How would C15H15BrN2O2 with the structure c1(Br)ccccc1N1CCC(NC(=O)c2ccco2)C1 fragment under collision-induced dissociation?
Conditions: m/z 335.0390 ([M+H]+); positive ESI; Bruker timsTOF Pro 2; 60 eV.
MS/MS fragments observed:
above 30% of base peak: [95.0132 [C5H3O2+],104.0500 [C7H6N+],117.0575 [C8H7N+],130.0654 [C9H8N+],144.0817 [C10H10N+],154.9497 [C6H4Br+]]
